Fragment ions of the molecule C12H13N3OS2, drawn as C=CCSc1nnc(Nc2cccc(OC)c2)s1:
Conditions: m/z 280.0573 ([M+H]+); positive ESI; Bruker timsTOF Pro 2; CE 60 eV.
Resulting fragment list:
65.038   23 C5H5+
77.039   77 C6H5+
79.042   26 C5H5N+
92.026   61
93.057   19 C6H7N+
95.049   60 C6H7O+
106.054   22
107.049   45 C7H7O+
108.057   26
138.024   100
139.021   20
166.019   81
CCS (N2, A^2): 164.0
